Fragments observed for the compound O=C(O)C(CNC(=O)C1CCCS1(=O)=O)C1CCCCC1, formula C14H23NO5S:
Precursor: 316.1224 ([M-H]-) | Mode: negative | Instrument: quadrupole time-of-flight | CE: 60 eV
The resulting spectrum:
170.119:23[C9H16NO2-] 141.092:9[C8H13O2-] 119.018:3[C4H7O2S-] 90.986:100[C2H3O2S-] 63.963:10[O2S-]
